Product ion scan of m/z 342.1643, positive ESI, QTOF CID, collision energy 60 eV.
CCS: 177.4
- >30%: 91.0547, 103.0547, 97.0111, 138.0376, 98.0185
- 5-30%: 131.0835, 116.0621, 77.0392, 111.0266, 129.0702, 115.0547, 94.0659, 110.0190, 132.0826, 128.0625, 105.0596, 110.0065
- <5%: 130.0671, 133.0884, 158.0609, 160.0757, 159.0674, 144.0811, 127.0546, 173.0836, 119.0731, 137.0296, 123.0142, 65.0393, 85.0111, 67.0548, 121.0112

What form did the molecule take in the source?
[M+H]+
Which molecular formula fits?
C19H23N3OS
Which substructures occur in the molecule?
urea; benzene ring; thiazole
Library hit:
1-[(4-cyclopropyl-1,3-thiazol-2-yl)methyl]-3-methyl-3-[(1-phenylcyclopropyl)methyl]urea
Any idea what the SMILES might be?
c1cccc(C2(CN(C)C(=O)NCc3nc(C4CC4)cs3)CC2)c1
